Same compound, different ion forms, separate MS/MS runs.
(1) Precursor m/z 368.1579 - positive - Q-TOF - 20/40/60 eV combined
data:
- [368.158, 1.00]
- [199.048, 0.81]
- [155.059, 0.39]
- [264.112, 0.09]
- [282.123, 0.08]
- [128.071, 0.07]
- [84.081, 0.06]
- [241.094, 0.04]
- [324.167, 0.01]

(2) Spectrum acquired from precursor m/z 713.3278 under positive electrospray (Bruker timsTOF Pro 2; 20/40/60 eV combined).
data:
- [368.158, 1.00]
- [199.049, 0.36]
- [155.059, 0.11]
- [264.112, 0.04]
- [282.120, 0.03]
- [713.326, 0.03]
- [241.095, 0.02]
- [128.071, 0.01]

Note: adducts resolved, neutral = 345.1687 from 368.1579 as [M+Na]+, 345.1693 from 713.3278 as [2M+Na]+.
Formula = C18H23N3O4
Fragments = from the [2M+Na]+ precursor, 368.158 C18H23N3NaO4+; 264.112 C14H15N3NaO+; 199.049 C9H8N2NaO2+; 155.059 C8H8N2Na+
Smiles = Cc1cccc2nc(C(=O)OC3CCN(C(=O)OC(C)C)CC3)cn12
